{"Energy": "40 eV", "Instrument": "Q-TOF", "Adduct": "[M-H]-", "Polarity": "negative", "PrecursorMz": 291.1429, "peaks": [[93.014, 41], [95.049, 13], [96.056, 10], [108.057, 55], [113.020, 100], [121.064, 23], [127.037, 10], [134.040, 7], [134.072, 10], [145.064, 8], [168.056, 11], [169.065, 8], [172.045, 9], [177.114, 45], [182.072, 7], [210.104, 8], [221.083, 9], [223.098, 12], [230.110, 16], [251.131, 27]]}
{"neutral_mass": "292.1500", "precursor_ion": "C15H17F2N4-", "fragments": "251.131 C15H15N4-; 177.114 C9H13N4-; 113.020 C6H3F2-; 108.057 C5H6N3-; 93.014 C6H2F-", "formula": "C15H18F2N4", "rdbe": "8", "groups": "tertiary amine, benzene ring, piperidine, aryl fluoride", "smiles": "Fc1cccc(CN2CCCCC2c2n[nH]c(C)n2)c1F"}
